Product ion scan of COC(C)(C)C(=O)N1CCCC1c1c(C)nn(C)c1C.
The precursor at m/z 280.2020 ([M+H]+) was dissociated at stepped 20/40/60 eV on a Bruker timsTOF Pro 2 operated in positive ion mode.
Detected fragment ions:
# m/z (Th)	Abundance
70.0653	36.5
73.0649	44.6
94.0650	2.0
107.0694	2.1
108.0806	2.1
111.0920	7.9
123.0923	8.8
133.0764	2.1
135.0925	5.9
136.0904	2.6
137.1079	6.3
147.0922	5.1
149.1076	4.5
150.1129	3.0
151.1222	3.5
163.1235	11.9
170.1183	3.5
280.2027	100.0
Ion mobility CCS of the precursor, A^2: 166.5
